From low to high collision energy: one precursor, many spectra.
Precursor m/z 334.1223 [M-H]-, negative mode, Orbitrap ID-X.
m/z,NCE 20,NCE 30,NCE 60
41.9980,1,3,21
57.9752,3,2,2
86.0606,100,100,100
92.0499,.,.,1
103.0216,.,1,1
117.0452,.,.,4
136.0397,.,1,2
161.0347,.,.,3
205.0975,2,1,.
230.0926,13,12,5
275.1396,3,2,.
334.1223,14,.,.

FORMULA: C16H21N3O3S
SMILES: CC(C)C(=O)NC(=S)Nc1ccccc1C(=O)N1CCOCC1
